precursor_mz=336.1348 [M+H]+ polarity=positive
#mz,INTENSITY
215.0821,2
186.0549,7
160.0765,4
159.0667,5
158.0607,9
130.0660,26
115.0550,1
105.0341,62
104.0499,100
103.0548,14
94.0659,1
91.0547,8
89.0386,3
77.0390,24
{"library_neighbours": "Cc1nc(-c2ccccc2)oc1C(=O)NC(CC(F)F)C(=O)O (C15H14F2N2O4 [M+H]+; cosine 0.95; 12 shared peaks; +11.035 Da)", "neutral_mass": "335.1270", "candidate_formulas": "C19H17N3O3 (+1.6 ppm), C11H21N5O5S (+3.5 ppm), C15H21F3NO2P (+3.9 ppm), C10H24Cl2FN5O2 (-4.7 ppm); 58 CHNOPSFCl formulas within 10 ppm", "formula": "C19H17N3O3", "fragments": "158.0607 C10H8NO+, 130.0660 C9H8N+, 105.0341 C7H5O+, 104.0499 C7H6N+, 77.0390 C6H5+", "smiles": "c1ccccc1-c1nc(C)c(C(=O)NCC(=O)Nc2ccccc2)o1", "name": "2-[(4-methyl-2-phenyl-1,3-oxazol-5-yl)formamido]-N-phenylacetamide", "instrument": "Bruker timsTOF Pro 2", "collision_energy": "60 eV", "ccs": "190.7"}
